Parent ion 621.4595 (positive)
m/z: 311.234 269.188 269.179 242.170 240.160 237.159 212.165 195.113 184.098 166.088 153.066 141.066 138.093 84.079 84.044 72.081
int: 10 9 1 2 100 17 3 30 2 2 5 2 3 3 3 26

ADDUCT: [2M+H]+
FORMULA: C17H30N2O3
FRAGMENTS: 240.160 C13H22NO3+; 195.113 C10H15N2O2+; 72.081 C4H10N+
SMILES: CC(C)COC1CCN(C(=O)C2CC(=O)N(C(C)C)C2)CC1
NAME: 4-[4-(2-methylpropoxy)piperidine-1-carbonyl]-1-(propan-2-yl)pyrrolidin-2-one
INSTRUMENT: Bruker timsTOF Pro 2
COLLISION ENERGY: 60 eV
CCS: 266.6
